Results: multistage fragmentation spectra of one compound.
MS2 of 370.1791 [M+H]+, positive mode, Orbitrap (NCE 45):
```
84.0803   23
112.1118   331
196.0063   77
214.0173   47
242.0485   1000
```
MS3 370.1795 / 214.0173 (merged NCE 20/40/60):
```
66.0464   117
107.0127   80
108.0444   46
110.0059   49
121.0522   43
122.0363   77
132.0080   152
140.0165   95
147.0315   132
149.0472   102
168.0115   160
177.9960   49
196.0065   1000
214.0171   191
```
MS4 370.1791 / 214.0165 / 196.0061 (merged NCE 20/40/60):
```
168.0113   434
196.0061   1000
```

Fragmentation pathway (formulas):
C17H28N3O4S+, minus C9H20N2 gives C8H8NO4S+, minus H2O gives C8H6NO3S+
1. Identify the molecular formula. C17H27N3O4S
2. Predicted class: Benzenoids > Benzene and substituted derivatives > Benzoic acids and derivatives
3. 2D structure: CCN1CCCC1CNC(=O)c1cc(S(=O)(=O)CC)c(N)cc1OC
4. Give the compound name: amisulpride
